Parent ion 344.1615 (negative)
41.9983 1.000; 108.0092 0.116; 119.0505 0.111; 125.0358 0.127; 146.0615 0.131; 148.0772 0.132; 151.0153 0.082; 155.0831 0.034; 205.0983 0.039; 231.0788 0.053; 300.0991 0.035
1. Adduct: [M-H]-
2. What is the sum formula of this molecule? C18H23N3O4
3. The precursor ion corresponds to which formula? C18H22N3O4-
4. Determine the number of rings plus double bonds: 9
5. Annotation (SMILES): CCC1(CC)NC(=O)N(CC(=O)N2CCc3ccc(O)cc3C2)C1=O
6. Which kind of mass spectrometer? Orbitrap ID-X
7. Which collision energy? NCE 60%
